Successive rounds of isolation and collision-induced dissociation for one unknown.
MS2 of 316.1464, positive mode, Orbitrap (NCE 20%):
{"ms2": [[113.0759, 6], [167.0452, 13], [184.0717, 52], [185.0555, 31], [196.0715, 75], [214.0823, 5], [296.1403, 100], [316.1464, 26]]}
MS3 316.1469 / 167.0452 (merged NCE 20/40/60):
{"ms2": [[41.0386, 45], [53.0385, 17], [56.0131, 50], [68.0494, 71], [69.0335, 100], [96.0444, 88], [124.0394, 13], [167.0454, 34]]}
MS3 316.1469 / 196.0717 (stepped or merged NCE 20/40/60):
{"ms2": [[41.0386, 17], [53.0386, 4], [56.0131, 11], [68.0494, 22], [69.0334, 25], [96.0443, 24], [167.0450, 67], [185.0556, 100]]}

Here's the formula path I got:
C14H20F2N3O3+, minus C7H13F2N gives C7H7N2O3+
C14H20F2N3O3+, minus C6H10F2 gives C8H10N3O3+
- Name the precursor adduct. [M+H]+
- Which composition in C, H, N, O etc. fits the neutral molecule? C14H19F2N3O3
- Inferred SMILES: O=C1NC(=O)C2CN(C(=O)NCC3CCCCC3(F)F)CC12
- Compound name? (3aR,6aS)-N-[(2,2-difluorocyclohexyl)methyl]-4,6-dioxo-octahydropyrrolo[3,4-c]pyrrole-2-carboxamide
